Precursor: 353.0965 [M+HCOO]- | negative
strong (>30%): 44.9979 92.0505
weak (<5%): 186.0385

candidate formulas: C18H16N2OS (-0.1 ppm), C17H18ClFO2 (+1.2 ppm), C10H20N4O3S2 (+2.0 ppm), C13H11F3N6 (-4.6 ppm), C7H19ClF2N6OS (-4.8 ppm); 25 CHNOPSFCl formulas within 5 ppm
formula: C18H16N2OS
fragments: 92.0505 C6H6N-
rdbe: 12
smiles: O=C(NCc1ccccc1-c1ccsc1)Nc1ccccc1
instrument: Orbitrap ID-X
collision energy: NCE 60
